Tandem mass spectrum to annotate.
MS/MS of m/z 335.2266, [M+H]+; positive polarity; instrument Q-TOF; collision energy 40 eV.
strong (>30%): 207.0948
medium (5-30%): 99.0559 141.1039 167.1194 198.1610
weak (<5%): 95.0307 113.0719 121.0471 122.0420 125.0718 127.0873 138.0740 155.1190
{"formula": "C15H28F2N4O2", "smiles": "CN1CCN(CCNC(=O)N2CC(OCC(F)F)C2)CC1(C)C"}
